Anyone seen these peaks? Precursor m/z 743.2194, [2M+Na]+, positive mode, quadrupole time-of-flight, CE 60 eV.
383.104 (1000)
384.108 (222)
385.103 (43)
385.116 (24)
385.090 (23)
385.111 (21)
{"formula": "C18H20N2O4S"}
